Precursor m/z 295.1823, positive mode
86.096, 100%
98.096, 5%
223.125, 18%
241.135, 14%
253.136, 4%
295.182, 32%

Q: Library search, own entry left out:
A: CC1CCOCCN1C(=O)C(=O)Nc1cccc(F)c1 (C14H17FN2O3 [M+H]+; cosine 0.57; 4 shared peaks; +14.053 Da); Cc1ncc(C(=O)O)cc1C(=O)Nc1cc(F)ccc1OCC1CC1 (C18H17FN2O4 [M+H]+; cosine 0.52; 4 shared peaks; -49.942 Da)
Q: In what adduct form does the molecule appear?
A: [M+H]+
Q: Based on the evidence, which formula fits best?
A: C16H23FN2O2
Q: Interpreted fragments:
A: 253.136 C13H18FN2O2+, 241.135 C12H18FN2O2+, 223.125 C12H16FN2O+, 98.096 C6H12N+, 86.096 C5H12N+
Q: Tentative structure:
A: CC(C)N(C)CC(=O)Nc1ccc(F)cc1OCC1CC1
Q: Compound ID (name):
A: N-[2-(cyclopropylmethoxy)-4-fluorophenyl]-2-[methyl(propan-2-yl)amino]acetamide
Q: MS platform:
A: Bruker timsTOF Pro 2
Q: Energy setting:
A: 20/40/60 eV combined
Q: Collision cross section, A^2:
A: 170.3
